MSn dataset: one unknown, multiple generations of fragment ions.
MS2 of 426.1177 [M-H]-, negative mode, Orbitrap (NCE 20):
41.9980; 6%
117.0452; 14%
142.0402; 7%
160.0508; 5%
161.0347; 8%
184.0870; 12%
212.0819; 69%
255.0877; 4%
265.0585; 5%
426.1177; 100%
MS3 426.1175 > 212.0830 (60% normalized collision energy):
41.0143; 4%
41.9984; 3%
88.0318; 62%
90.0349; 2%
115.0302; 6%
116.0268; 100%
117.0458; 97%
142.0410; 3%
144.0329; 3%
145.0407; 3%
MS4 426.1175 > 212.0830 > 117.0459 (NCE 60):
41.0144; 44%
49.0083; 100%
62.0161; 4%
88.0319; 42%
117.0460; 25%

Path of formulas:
C21H15F3N5O2- -(C9H5F3N2O)-> C12H10N3O- -(C5H5NO)-> C7H5N2-
FORMULA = C21H16F3N5O2
SMILES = c1(C(F)(F)F)cccc(-c2noc(C3CCCN3C(=O)c3n[nH]c4ccccc34)n2)c1
NAME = 3-(2-{3-[3-(TRIFLUOROMETHYL)PHENYL]-1,2,4-OXADIAZOL-5-YL}PYRROLIDINE-1-CARBONYL)-1H-INDAZOLE
